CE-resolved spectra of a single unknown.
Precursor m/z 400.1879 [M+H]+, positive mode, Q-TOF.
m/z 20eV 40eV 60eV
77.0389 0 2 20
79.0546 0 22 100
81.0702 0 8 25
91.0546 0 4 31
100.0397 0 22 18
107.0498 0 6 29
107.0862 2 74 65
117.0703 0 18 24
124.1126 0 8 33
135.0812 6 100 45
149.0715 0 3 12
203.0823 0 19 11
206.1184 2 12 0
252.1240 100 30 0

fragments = 206.1184 C12H16NO2+, 203.0823 C11H11N2O2+, 149.0715 C8H9N2O+, 135.0812 C9H11O+, 124.1126 C8H14N+, 117.0703 C9H9+, 107.0862 C8H11+, 107.0498 C7H7O+
formula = C21H25N3O5
smiles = COc1ccc(-c2noc(CCC(=O)N3C(C(=O)O)CC4CCCCC43)n2)cc1
